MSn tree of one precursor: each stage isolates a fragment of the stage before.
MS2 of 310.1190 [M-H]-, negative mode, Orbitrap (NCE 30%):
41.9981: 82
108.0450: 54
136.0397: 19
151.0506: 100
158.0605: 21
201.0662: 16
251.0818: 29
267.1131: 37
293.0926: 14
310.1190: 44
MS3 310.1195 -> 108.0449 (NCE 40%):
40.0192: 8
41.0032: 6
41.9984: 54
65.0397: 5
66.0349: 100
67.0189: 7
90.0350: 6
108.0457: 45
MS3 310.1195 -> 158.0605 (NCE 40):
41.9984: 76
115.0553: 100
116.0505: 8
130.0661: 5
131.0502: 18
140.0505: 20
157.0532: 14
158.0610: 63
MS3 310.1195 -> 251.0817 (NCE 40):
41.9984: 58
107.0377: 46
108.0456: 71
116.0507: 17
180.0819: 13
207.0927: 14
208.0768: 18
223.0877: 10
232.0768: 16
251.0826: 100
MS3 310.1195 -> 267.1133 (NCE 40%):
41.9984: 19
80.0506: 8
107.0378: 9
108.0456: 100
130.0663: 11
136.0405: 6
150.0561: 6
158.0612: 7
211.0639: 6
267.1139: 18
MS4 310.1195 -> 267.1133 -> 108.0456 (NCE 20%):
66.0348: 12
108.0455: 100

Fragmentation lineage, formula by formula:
C17H16N3O3- -(C11H10N2O2)-> C6H6NO-
C17H16N3O3- -(C7H8N2O2)-> C10H8NO-
C17H16N3O3- -(C2H5NO)-> C15H11N2O2-
C17H16N3O3- -(CHNO)-> C16H15N2O2- -(C10H9NO)-> C6H6NO-
Formula	C17H17N3O3
Smiles	c12ccccc1CN(C(=O)c1cc(C)[nH]c(=O)c1)C(C(N)=O)C2
